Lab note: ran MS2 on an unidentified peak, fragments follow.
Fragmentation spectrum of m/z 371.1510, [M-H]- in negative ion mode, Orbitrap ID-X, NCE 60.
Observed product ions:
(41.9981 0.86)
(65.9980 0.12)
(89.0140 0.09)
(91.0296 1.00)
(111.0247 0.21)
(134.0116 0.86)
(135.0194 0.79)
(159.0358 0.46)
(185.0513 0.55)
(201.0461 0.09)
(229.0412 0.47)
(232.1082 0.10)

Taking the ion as [M-H]-, the neutral mass is 371.1510 + 1.0073 = 372.1583 Da.
Candidates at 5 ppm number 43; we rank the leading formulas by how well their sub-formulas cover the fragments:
C13H22FN8O2P -1.2 ppm, 100%
C19H21FN4O3 -4.0 ppm, 100%
C12H18F2N10O2 +0.1 ppm, 92%
C10H23F2N8O3P -4.3 ppm, 84%
Tie-break: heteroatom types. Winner C19H21FN4O3 (-4.0 ppm, RDBE 11); runner-up C13H22FN8O2P needs more element kinds.
Top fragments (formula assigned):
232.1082 C12H14N3O2-, loss of C7H6FNO
185.0513 C11H6FN2-, loss of C8H14N2O3
135.0194 C6H3N2O2-, loss of C13H17FN2O
134.0116 C6H2N2O2-, loss of C13H18FN2O
111.0247 C6H4FO-, loss of C13H16N4O2
91.0296 C5H3N2-, loss of C14H17FN2O3
89.0140 C5HN2-, loss of C14H19FN2O3
65.9980 C3NO-, loss of C16H20FN3O2
41.9981 CNO-, loss of C18H20FN3O2; cyanate
Best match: O=C(Nc1ccc(Oc2ccc(F)cc2)nc1)N1CCN2CCOCC2C1 [C19H21FN4O3]
